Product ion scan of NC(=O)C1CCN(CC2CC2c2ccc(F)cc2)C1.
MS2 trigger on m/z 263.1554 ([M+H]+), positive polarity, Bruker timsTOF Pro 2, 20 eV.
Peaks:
> 30 %: m/z 149.077 [C10H10F+]
5–30 %: m/z 98.060 [C5H8NO+] / 115.087 [C5H11N2O+] / 263.156 [C15H20FN2O+]
≤ 5 %: m/z 109.045 [C7H6F+] / 127.087 [C6H11N2O+]
CCS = 163.4
